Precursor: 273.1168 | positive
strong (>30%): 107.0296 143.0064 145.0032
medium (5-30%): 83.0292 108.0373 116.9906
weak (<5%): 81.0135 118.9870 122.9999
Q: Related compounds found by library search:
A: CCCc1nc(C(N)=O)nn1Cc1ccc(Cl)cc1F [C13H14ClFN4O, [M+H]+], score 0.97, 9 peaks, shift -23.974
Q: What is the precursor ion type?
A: [M+H]+
Q: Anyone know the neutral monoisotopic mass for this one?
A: 272.1092
Q: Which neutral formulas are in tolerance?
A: C13H18ClFN2O (+1.3 ppm), C11H17FN4OS (-4.4 ppm), C8H21ClN4O2S (+7.9 ppm), C10H18F2O6 (+8.7 ppm); 26 CHNOPSFCl formulas within 10 ppm
Q: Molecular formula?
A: C13H18ClFN2O
Q: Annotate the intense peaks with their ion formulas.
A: 143.0064 C7H5ClF+; 108.0373 C7H5F+; 107.0296 C7H4F+
Q: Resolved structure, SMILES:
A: CC(C)(C)C(NCc1cc(F)ccc1Cl)C(N)=O
Q: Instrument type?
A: Bruker timsTOF Pro 2
Q: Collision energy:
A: 60 eV
Q: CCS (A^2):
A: 158.4
